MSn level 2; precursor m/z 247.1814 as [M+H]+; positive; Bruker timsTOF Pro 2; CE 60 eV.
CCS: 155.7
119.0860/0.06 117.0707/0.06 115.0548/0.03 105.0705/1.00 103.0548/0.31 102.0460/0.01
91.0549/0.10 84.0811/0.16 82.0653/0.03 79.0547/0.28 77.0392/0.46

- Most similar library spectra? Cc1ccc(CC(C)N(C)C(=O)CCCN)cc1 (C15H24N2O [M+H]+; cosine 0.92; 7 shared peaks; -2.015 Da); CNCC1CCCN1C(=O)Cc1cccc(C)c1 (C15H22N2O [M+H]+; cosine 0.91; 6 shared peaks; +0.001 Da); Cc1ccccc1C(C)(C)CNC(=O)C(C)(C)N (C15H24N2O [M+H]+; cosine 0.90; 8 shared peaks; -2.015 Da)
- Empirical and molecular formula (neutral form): C15H22N2O
- Diagnostic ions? 91.0549 = benzyl/tropylium, 77.0392 = phenyl
- Propose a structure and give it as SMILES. Cc1ccccc1CCC(=O)N1CCCC1CN
- Proposed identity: 1-[2-(aminomethyl)pyrrolidin-1-yl]-3-(2-methylphenyl)propan-1-one
